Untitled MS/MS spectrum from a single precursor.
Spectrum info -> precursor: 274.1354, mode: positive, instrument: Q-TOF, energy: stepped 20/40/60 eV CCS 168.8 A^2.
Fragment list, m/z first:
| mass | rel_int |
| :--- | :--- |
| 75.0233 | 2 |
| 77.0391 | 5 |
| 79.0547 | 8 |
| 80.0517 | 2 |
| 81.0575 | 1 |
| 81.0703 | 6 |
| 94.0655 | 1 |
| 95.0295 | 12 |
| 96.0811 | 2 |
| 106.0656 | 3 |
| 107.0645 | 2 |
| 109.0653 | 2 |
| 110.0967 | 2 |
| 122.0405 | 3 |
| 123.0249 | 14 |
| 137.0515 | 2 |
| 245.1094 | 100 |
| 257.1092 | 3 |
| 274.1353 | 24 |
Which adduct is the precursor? [M+H]+. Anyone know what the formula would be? C15H16FN3O. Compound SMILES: Fc1cccc(-c2nnc(C3CC34CCNCC4)o2)c1.
